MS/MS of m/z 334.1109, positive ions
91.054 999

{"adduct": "[M+H]+", "neutral_mass": "333.1035", "candidate_formulas": "C17H19NO4S (+0.4 ppm), C15H21F2NOS2 (+1.1 ppm), C7H15ClF3N9O (-1.2 ppm), C11H22Cl2FN3O3 (+4.2 ppm), C18H20FNS2 (+4.5 ppm); 33 CHNOPSFCl formulas within 5 ppm", "formula": "C17H19NO4S", "fragments": "91.054 C7H7+", "rdbe": "9", "smiles": "CS(=O)(=O)c1cccc(CC(N)C(=O)OCc2ccccc2)c1", "instrument": "Orbitrap ID-X", "collision_energy": "NCE 30"}
